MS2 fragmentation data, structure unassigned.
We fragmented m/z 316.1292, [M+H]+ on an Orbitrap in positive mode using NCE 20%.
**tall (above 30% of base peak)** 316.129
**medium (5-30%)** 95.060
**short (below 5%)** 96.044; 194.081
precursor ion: C16H18N3O4+
formula: C16H17N3O4
groups: amide; imide; pyridine
smiles: CC(C(=O)Nc1ccncc1)N1C(=O)C2C3CCC(O3)C2C1=O
